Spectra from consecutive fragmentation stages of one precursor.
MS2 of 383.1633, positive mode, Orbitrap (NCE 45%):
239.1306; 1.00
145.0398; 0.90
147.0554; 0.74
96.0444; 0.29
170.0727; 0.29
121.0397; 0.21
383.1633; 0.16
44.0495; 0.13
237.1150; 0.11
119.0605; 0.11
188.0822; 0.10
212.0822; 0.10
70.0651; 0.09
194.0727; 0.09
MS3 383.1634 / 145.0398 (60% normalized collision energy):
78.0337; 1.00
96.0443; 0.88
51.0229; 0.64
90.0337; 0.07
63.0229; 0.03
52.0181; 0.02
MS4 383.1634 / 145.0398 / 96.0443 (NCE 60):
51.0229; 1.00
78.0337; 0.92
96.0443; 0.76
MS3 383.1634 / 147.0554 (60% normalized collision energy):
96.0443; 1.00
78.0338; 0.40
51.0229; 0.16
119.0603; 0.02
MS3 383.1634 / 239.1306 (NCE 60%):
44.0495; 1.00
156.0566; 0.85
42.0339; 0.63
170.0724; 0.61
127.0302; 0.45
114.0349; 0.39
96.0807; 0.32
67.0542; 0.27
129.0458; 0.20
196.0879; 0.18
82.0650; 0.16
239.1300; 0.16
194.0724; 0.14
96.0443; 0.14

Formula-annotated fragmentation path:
C19H20FN6O2+, minus C11H15FN4O gives C8H5N2O+
C19H20FN6O2+, minus C11H13FN4O gives C8H7N2O+
C19H20FN6O2+, minus C8H4N2O gives C11H16FN4O+
1. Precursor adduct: [M+H]+
2. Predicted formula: C19H19FN6O2
3. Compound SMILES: C1C2CN(c3cc(=O)n4ccccc4n3)CC2CN1c1nc(C)c(F)c(=O)[nH]1
